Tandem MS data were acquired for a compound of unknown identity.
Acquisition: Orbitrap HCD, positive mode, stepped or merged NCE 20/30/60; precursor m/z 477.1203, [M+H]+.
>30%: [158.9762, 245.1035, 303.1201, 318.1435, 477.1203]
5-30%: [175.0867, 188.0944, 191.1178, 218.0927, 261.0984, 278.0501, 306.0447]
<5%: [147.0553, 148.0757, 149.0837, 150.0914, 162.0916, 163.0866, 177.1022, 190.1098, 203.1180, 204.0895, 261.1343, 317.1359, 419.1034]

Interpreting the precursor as [M+H]+ gives M = 477.1203 - 1.0073, i.e. 476.1130 Da.
Filtering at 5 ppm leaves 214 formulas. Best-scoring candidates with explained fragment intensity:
C21H22Cl2N6O3 0.0 ppm, 100%
C20H22ClN6O4P +0.3 ppm, 100%
C15H19F2N8O6P -0.6 ppm, 100%
Coverage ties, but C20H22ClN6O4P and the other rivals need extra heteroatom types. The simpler C21H22Cl2N6O3 is right (0.0 ppm; RDBE 13).
Candidate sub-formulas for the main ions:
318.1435 C14H18N6O3+, loss of C7H5Cl2
306.0447 C16H14Cl2NO+, loss of C5H9N5O2
303.1201 C13H15N6O3+, loss of C8H8Cl2
278.0501 C15H14Cl2N+, loss of C6H9N5O3
191.1178 C11H15N2O+, loss of C10H8Cl2N4O2
158.9762 C7H5Cl2+, loss of C14H18N6O3
We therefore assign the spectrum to CCN(CC)c1ccc(C=NNC(=O)c2nonc2N)c(OCc2ccc(Cl)cc2Cl)c1, a compound of formula C21H22Cl2N6O3.
